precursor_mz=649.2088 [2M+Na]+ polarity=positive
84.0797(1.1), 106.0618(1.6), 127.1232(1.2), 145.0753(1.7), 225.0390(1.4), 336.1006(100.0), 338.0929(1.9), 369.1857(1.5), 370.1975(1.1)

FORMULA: C13H19N3O4S
NAME: 1-{[6-(dimethylamino)pyridin-3-yl]sulfonyl}piperidine-2-carboxylic acid
SMILES: CN(C)c1ccc(S(=O)(=O)N2CCCCC2C(=O)O)cn1
INSTRUMENT: Bruker timsTOF Pro 2
COLLISION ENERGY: 60 eV
CCS: 252.3
